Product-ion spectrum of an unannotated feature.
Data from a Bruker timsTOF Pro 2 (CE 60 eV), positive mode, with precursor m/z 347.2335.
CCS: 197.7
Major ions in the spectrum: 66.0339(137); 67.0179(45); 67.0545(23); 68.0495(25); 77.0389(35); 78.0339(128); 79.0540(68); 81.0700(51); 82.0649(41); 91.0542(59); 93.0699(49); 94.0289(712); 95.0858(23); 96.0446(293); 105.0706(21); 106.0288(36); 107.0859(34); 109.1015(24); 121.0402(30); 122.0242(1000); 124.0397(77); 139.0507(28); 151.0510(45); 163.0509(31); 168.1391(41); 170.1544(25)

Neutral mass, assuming [M+H]+: 347.2335 - 1.0073 = 346.2262 Da.
Filtering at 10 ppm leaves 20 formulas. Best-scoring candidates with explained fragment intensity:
C20H30N2O3 +1.7 ppm, 100%
C15H31ClN6O +4.1 ppm, 64%
C14H31N6O2P +4.7 ppm, 63%
C13H27FN8O2 +6.1 ppm, 63%
C16H26N8O +9.4 ppm, 62%
Fragments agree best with C20H30N2O3, which has 7 rings plus double bonds and a +1.7 ppm error.
Which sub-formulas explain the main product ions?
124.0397 C6H6NO2+, loss of C14H25NO
122.0242 C6H4NO2+, loss of C14H27NO
96.0446 C5H6NO+, loss of C15H25NO2
94.0289 C5H4NO+, loss of C15H27NO2
79.0540 C6H7+, loss of C14H24N2O3
78.0339 C5H4N+, loss of C15H27NO3
66.0339 C4H4N+, loss of C16H27NO3
Formula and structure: C20H30N2O3; CCC(C)Oc1cc(C(=O)N2CCC(C3CCOCC3)CC2)ccn1
